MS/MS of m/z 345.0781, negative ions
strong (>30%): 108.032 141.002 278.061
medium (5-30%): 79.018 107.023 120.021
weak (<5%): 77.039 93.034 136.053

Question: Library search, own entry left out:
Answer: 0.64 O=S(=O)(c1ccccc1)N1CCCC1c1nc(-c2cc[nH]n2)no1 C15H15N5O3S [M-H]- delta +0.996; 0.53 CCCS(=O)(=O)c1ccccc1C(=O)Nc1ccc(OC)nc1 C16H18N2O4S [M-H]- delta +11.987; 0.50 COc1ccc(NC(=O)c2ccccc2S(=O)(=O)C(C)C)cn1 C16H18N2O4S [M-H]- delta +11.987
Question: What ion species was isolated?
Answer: [M-H]-
Question: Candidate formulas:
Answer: C14H14N6O3S (+1.6 ppm), C12H16F5N2O2P (-4.6 ppm), C21H15ClN2O (-5.5 ppm), C22H15FOS (+7.5 ppm); 109 CHNOPSFCl formulas within 10 ppm
Question: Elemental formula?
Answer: C14H14N6O3S
Question: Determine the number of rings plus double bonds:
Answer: 11
Question: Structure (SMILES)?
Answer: O=S(=O)(c1ccccc1)N1CCCC1c1nc(-c2c[nH]nn2)no1
Question: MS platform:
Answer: Bruker timsTOF Pro 2
Question: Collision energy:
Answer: 40 eV
Question: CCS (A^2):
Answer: 173.3
